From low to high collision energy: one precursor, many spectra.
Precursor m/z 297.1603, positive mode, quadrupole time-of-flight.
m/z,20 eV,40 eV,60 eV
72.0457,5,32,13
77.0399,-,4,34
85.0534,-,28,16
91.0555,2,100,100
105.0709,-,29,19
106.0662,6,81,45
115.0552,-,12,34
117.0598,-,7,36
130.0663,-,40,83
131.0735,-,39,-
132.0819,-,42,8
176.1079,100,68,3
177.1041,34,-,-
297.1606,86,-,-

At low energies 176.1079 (C11H14NO+) dominates the spectrum; 91.0555 (C7H7+) does so at high energies.
adduct	[M+H]+
fragments	177.1041 C10H13N2O+, 176.1079 C11H14NO+, 132.0819 C9H10N+, 131.0735 C9H9N+, 130.0663 C9H8N+, 117.0598 C8H7N+, 115.0552 C9H7+, 106.0662 C7H8N+
formula	C18H20N2O2
smiles	O=C(CN1CCOCC1c1ccccc1)Nc1ccccc1
